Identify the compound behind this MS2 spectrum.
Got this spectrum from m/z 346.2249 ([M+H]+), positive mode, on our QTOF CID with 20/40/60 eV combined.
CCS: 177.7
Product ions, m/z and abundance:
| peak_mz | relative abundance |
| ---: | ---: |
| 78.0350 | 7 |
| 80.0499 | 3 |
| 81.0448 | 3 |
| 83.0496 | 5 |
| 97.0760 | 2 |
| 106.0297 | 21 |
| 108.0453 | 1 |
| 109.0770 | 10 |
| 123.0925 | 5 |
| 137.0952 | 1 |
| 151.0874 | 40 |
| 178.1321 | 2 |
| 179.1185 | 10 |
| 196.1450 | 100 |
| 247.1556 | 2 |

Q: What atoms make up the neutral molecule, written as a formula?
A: C18H27N5O2
Q: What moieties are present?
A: amide; secondary amine; pyrazole
Q: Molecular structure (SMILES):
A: CCn1cc(C2OCCCC2NCc2ccc(C(=O)N(C)C)[nH]2)cn1
